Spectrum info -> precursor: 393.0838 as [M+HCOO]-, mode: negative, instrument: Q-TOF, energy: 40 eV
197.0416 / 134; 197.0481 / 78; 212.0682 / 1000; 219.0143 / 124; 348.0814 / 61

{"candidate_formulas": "C15H16ClF3N2O2 (+1.0 ppm), C9H11F3N10S (+4.3 ppm), C19H8N8 (-4.6 ppm), C16H17FN4S2 (-6.5 ppm), C11H20F3N2O3PS (-8.2 ppm); 108 CHNOPSFCl formulas within 10 ppm", "formula": "C15H16ClF3N2O2", "smiles": "CC(=O)NCC(=O)NCC1(c2cc(C(F)(F)F)ccc2Cl)CC1"}
